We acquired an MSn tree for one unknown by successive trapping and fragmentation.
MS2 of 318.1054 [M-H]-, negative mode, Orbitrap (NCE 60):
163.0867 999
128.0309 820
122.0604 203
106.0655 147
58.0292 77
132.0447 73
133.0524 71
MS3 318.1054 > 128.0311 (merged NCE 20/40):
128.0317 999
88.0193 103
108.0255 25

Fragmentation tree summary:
C16H14F2N3O2- -(C10H10N2O2)-> C6H4F2N-
{"formula": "C16H15F2N3O2", "smiles": "CNC(=O)Cc1ccc(NC(=O)Nc2c(F)cccc2F)cc1"}
